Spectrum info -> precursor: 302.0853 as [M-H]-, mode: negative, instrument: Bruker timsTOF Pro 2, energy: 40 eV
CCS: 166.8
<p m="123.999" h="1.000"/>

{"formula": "C16H17NO3S", "rdbe": "9", "smiles": "COc1ccccc1CNC(=O)CSc1ccc(O)cc1"}
